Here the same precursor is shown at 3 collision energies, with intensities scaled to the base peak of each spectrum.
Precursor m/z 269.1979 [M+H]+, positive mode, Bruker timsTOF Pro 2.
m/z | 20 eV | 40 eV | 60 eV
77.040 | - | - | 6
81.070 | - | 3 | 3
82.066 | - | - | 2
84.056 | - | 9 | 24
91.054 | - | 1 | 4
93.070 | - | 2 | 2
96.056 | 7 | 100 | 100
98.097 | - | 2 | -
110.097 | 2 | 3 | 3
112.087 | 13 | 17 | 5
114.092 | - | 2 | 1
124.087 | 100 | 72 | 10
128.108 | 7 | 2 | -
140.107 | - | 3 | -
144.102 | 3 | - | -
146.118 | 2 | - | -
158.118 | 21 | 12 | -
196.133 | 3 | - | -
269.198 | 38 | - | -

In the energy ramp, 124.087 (C6H10N3+) starts as the base peak and 96.056 (C4H6N3+) ends as it.
Give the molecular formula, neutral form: C13H24N4O2
Which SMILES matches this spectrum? CCn1nnc(C)c1CN1CCCCC1(CO)CO
